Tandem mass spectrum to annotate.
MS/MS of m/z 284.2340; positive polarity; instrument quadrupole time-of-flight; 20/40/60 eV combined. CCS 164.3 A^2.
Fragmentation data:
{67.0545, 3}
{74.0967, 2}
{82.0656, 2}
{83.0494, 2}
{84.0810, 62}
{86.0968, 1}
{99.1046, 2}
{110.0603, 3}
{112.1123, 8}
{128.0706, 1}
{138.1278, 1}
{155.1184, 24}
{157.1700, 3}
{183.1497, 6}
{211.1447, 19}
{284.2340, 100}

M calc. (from [M+H]+): 284.2340 - 1.0073 = 283.2267 Da
Against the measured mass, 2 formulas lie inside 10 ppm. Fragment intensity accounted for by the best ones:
C15H29N3O2 +2.6 ppm, 100%
C8H26FN9O +8.1 ppm, 4%
m/z 157.1700 unexplained by C8H26FN9O; explained by C15H29N3O2 as C9H21N2+.
Formula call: C15H29N3O2 | +2.6 ppm | RDBE 3
Which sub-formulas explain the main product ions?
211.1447 C11H19N2O2+, loss of diethylamine (C4H11N)
183.1497 C10H19N2O+, loss of C5H11NO
155.1184 C8H15N2O+, loss of C7H15NO
112.1123 C7H14N+, loss of C8H16N2O2
110.0603 C6H8NO+, loss of C9H22N2O
84.0810 C5H10N+, loss of C10H20N2O2; tetrahydropyridinium (piperidine type)
Confirmed: C1CN(C(=O)NCC2CCCO2)CCC1N(CC)CC (C15H29N3O2).
